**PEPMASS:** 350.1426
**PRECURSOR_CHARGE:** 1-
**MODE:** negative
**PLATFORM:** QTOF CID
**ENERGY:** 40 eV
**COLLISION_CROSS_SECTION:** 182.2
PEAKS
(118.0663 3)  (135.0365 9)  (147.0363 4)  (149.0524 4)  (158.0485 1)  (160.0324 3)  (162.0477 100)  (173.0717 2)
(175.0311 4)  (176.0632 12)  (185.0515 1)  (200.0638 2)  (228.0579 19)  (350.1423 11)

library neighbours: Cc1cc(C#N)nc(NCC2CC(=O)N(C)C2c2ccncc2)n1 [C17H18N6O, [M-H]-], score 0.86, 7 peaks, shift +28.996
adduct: [M-H]-
candidate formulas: C19H18FN5O (+1.0 ppm), C19H26FNS2 (+2.3 ppm), C16H28ClFNO2P (-9.0 ppm); 54 CHNOPSFCl formulas within 10 ppm
formula: C19H18FN5O
smiles: CN1C(=O)CC(CNc2ncnc3ccc(F)cc23)C1c1ccncc1
